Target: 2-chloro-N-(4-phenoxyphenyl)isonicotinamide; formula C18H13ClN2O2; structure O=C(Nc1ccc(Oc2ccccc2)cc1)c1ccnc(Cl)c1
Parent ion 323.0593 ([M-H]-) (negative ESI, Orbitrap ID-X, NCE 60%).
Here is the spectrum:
Intense [over 30%]: 41.9980 [CNO-]	111.9954 [C5H3ClN-]	134.0241 [C7H4NO2-] | Moderate [5 to 30%]: 154.0651 [C11H8N-]	210.0552 [C13H8NO2-]	246.0193 [C12H7ClN2O2-] | Faint [up to 5%]: 133.0163	182.0607 [C12H8NO-]
